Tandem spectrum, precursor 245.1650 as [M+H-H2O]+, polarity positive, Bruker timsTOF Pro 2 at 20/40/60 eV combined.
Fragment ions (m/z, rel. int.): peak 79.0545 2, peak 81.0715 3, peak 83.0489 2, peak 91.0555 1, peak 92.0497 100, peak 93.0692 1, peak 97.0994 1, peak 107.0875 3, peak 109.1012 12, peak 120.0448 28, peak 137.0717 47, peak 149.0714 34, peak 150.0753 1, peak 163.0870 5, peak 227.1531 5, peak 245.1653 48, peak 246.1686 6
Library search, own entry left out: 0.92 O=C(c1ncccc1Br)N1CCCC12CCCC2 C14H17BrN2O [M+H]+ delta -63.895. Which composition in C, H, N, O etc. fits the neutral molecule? C15H22N2O2. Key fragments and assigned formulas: 149.0714 C8H9N2O+; 137.0717 C7H9N2O+; 120.0448 C7H6NO+; 109.1012 C8H13+; 92.0497 C6H6N+. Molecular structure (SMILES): Cc1cccc(C(=O)NCC(O)C2CCCCC2)n1.
